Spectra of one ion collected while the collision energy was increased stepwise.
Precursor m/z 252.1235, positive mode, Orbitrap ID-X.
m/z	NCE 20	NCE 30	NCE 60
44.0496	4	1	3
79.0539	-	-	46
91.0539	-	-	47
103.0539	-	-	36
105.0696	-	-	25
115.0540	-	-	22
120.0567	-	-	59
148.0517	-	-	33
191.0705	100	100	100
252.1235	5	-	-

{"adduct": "[M+H]+", "formula": "C13H17NO4", "class": "Benzenoids > Benzene and substituted derivatives > Benzoic acids and derivatives", "smiles": "N(CCO)C(=O)c1cc(CC=C)cc(OC)c1O", "name": "Alibendol"}
